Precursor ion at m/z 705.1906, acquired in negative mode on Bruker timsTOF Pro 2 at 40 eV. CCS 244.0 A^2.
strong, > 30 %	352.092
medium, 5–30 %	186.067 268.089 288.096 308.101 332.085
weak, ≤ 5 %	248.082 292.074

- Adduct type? [2M-H]-
- Predicted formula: C16H14F3N3O3
- Candidate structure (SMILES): O=C(O)C1CN(C(=O)c2cc(-c3ccccc3)[nH]n2)CC1C(F)(F)F
